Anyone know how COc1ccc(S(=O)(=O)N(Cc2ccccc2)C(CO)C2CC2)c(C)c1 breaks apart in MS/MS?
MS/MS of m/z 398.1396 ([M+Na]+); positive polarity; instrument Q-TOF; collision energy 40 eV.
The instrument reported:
> 100.112, 13
> 172.076, 8
> 182.095, 100 = C11H13NNa+
> 314.083, 9 = C15H17NNaO3S+
> 398.142, 33 = C20H25NNaO4S+
